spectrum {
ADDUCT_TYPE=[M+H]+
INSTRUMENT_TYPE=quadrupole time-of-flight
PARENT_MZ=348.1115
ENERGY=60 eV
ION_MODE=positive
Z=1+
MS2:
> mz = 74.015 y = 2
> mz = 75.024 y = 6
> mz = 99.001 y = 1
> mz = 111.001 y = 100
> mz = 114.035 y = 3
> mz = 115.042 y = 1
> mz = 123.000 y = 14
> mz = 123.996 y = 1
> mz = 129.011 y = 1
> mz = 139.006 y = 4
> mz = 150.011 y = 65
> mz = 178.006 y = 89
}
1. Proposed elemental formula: C17H18ClN3O3
2. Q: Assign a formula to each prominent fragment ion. 178.006 C9H5ClNO+, 150.011 C8H5ClN+, 111.001 C6H4Cl+, 75.024 C6H3+
3. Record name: 3-(3-chlorophenyl)-5-methyl-N-{[(2R)-6-oxopiperidin-2-yl]methyl}-1,2-oxazole-4-carboxamide
4. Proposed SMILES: Cc1onc(-c2cccc(Cl)c2)c1C(=O)NCC1CCCC(=O)N1
